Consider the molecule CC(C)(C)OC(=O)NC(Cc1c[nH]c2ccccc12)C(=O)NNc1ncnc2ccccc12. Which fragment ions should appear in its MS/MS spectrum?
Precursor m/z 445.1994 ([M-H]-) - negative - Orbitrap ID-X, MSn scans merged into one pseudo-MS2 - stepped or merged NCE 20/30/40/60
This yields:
+++ (>30%): 41.9982 [CNO-]; 117.0454; 142.0405 [C8H4N3-]; 144.0560 [C8H6N3-]; 159.0668 [C8H7N4-]; 242.0669 [C11H8N5O2-]; 371.1240 [C20H15N6O2-]
++ (5-30%): 116.0498 [C8H6N-]; 129.0453 [C8H5N2-]; 143.0609; 183.0555 [C11H7N2O-]; 199.0615 [C10H7N4O-]
